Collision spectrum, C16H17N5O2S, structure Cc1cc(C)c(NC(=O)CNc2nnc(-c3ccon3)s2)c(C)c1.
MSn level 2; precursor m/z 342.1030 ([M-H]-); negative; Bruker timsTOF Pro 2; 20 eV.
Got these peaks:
[68.016,24] C3H2NO-
[125.990,5]
[159.093,8] C10H11N2-
[216.115,50]
[240.102,7]
[241.110,100]
[256.119,11]
[266.105,33]
[268.121,19]
[273.082,29] C13H13N4OS-
[299.085,36]
[342.104,82] C16H16N5O2S-
